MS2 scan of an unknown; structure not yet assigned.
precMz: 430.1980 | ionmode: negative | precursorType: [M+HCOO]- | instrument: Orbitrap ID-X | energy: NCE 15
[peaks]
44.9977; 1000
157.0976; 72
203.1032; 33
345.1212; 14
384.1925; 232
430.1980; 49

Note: [M+HCOO]- assumed; M = 430.1980 - 44.9982 = 385.1998 Da.
29 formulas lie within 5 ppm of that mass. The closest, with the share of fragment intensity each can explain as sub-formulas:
C11H25F2N9O4 +0.1 ppm, 100%
C13H31N5O6S +0.8 ppm, 100%
C21H27N3O4 -0.9 ppm, 100%
Rather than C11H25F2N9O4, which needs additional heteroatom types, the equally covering C21H27N3O4 is selected (-0.9 ppm, RDBE 10).
Assigned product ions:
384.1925 C21H26N3O4-, loss of formic acid from the adduct (CH2O2)
157.0976 C7H13N2O2-, loss of C15H15NO4
For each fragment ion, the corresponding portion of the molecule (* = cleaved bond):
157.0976 *N1CC(O)C(CC(=O)NC)C1
Structure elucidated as CNC(=O)CC1CN(C(=O)NCCc2ccc(OC)c3ccccc23)CC1O; its formula is C21H27N3O4.
